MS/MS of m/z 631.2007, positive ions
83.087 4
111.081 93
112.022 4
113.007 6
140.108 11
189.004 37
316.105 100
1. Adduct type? [2M+H]+
2. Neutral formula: C14H21NO3S2
3. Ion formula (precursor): C28H43N2O6S4+
4. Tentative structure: CCCC1CC1C(=O)NCc1ccc(S(=O)(=O)CC)s1
5. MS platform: Bruker timsTOF Pro 2
6. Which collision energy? 40 eV
7. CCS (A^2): 234.0
